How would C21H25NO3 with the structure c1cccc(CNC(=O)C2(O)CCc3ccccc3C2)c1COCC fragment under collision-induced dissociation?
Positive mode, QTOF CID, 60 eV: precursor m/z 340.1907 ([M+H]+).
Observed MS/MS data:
| mass | relative abundance (%) | ion |
| :-: | :-: | :-: |
| 77.040 | 15 | C6H5+ |
| 91.055 | 50 | C7H7+ |
| 93.071 | 48 | C7H9+ |
| 103.055 | 4 | C8H7+ |
| 105.071 | 14 | C8H9+ |
| 115.055 | 8 | C9H7+ |
| 117.069 | 32 | C9H9+ |
| 118.067 | 9 | C8H8N+ |
| 119.050 | 4 | C8H7O+ |
| 119.087 | 14 | C9H11+ |
| 120.082 | 76 | C8H10N+ |
| 127.055 | 20 | C10H7+ |
| 128.063 | 59 | C10H8+ |
| 129.071 | 100 | C10H9+ |
| 146.061 | 7 | C9H8NO+ |
| 147.081 | 3 | C10H11O+ |
Collision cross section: 182.5
